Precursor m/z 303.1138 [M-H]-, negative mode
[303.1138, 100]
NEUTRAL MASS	304.1212
FORMULA	C19H16N2O2
RDBE	13
INSTRUMENT	Orbitrap ID-X
COLLISION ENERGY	NCE 20%
